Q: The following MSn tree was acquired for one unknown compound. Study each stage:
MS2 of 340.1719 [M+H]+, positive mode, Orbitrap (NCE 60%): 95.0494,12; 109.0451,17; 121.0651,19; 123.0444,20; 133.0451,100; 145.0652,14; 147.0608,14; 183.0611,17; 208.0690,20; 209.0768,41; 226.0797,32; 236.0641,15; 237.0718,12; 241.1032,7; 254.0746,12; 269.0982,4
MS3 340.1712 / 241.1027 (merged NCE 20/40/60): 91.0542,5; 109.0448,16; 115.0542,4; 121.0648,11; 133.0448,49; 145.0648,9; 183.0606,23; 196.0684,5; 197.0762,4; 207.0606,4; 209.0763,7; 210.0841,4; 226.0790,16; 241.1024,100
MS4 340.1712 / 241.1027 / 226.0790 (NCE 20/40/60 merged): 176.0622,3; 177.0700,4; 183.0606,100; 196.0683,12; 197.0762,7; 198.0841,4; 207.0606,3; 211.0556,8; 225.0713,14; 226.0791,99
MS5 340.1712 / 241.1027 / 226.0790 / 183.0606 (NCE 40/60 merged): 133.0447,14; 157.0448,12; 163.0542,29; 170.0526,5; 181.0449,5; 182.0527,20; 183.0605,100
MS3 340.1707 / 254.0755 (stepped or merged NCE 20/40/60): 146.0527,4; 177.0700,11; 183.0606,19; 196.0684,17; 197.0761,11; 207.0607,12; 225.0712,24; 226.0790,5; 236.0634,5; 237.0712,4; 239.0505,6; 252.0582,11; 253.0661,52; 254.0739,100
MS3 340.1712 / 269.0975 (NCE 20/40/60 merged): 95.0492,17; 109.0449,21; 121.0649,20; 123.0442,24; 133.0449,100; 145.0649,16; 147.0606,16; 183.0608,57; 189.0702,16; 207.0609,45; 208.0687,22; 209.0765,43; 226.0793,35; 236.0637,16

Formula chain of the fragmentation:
C21H23FNO2+, minus C5H9NO gives C16H14FO+, minus CH3 gives C15H11FO+, minus C2H3O gives C13H8F+
C21H23FNO2+, minus C5H12N gives C16H11FO2+
C21H23FNO2+, minus C4H9N gives C17H14FO2+
Identify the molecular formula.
C21H22FNO2
Propose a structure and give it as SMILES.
COc1ccc2c(c1)C(c1ccc(F)cc1)=C(CN1CCCC1)CO2
